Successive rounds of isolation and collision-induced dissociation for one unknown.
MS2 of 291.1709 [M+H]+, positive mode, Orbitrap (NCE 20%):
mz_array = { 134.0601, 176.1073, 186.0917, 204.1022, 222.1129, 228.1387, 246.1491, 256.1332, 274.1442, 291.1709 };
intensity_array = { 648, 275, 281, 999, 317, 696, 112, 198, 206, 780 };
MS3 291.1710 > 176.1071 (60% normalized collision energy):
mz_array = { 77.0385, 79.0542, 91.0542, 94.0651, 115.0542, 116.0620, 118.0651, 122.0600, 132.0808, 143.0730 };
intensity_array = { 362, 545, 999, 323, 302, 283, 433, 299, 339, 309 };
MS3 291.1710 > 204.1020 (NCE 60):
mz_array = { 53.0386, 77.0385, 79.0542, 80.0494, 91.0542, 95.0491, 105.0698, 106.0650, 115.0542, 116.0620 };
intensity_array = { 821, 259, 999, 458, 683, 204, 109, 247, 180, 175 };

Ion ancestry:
C16H23N2O3+ -(C5H9NO2)-> C11H14NO+
C16H23N2O3+ -(C4H9NO)-> C12H14NO2+
Give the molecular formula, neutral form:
C16H22N2O3
Identify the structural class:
Lipids and lipid-like molecules > Fatty Acyls > Fatty amides
Proposed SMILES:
C(C=CC=CC=C(C)C(O)C(C)(C)C(N)=O)c1cnco1
Chemical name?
Phthoxazolin
Where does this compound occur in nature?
Streptomyces avermitilis, Streptomyces albus
